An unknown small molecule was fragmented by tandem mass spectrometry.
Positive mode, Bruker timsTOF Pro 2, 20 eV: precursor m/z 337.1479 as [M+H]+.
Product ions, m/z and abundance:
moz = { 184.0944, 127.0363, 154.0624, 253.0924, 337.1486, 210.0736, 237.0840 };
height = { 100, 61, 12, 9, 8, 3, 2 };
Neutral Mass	336.1398
Precursor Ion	C16H19F2N4O2+
Fragments	184.0944 C10H12F2N+, 154.0624 C6H8N3O2+, 127.0363 C7H5F2+
Formula	C16H18F2N4O2
Smiles	Cc1noc(CCNC(=O)N(Cc2c(F)cccc2F)C2CC2)n1
